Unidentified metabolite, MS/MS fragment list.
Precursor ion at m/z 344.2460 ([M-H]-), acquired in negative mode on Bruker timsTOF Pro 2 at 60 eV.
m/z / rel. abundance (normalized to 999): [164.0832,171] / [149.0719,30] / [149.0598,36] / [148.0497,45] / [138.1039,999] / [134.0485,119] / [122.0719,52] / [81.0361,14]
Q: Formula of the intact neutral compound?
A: C19H31N5O
Q: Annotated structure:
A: Cc1nn(C)c(C)c1CC(=O)Nc1cc(C(C)(C)C)nn1C(C)(C)C
Q: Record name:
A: N-(1,3-di-tert-butyl-1H-pyrazol-5-yl)-2-(1,3,5-trimethyl-1H-pyrazol-4-yl)acetamide
